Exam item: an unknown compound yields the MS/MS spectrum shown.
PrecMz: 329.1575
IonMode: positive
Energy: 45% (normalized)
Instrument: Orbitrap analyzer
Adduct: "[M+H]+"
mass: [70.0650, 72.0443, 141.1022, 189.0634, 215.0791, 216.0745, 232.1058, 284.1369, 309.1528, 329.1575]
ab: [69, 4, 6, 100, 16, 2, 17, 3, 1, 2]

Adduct [M+H]+ -> M = 329.1575 - 1.0073 = 328.1502 Da
Mass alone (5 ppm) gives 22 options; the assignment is C15H19F3N4O, error -2.7 ppm, RDBE 7.
Fragment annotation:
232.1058 C10H13F3N3+, loss of C5H7NO
215.0791 C10H10F3N2+, loss of C5H10N2O
189.0634 C8H8F3N2+, loss of C7H12N2O
141.1022 C7H13N2O+, loss of C8H7F3N2
72.0443 C3H6NO+, loss of C12H14F3N3
70.0650 C4H8N+, loss of C11H12F3N3O
With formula C15H19F3N4O, the structure that explains the spectrum is C1CNC(=O)C(N2CCN(c3ccc(C(F)(F)F)cn3)CC2)C1.
